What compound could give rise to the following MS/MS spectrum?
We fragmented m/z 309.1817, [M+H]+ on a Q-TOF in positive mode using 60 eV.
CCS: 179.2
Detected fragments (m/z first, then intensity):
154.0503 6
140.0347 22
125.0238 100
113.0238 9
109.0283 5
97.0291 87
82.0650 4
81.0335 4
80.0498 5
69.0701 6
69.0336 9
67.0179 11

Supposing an [M+H]+ ion, M works out to 309.1817 - 1.0073 = 308.1744 Da.
Only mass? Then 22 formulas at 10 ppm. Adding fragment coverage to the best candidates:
C16H24N2O4 +2.6 ppm, 100%
C14H26F2N2OS +3.4 ppm, 66%
C11H25ClN6O2 +5.4 ppm, 60%
Unlike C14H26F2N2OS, C16H24N2O4 can explain m/z 97.0291, namely as C5H5O2+.
Consensus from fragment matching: C16H24N2O4 (+2.6 ppm error, RDBE 6).
Diagnostic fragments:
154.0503 C7H8NO3+, loss of C9H17NO
140.0347 C6H6NO3+, loss of C10H19NO
125.0238 C6H5O3+, loss of C10H20N2O
113.0238 C5H5O3+, loss of C11H20N2O
97.0291 C5H5O2+, loss of C11H20N2O2
69.0336 C4H5O+, loss of C12H20N2O3
67.0179 C4H3O+, loss of C12H22N2O3
Fragment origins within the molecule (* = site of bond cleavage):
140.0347 *N(*)Cc1cc(=O)c(O)co1
125.0238 *Cc1cc(=O)c(O)co1
113.0238 *c1cc(=O)c(O)co1
97.0291 *c1cc(=O)c(*)co1
The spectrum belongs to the C16H24N2O4 compound NC(=O)CN(CCC1CCCCC1)Cc1cc(=O)c(O)co1.
